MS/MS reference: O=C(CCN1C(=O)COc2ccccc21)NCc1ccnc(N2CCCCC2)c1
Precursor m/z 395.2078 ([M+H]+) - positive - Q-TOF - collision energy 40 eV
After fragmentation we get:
mz:162.055 int:100 "C9H8NO2+"; mz:246.160 int:57 "C14H20N3O+";
mz:134.060 int:39 "C8H8NO+"; mz:395.208 int:35 "C22H27N4O3+";
mz:175.123 int:25 "C11H15N2+"; mz:204.066 int:22 "C11H10NO3+";
mz:192.150 int:15 "C11H18N3+"; mz:244.145 int:4 "C14H18N3O+"
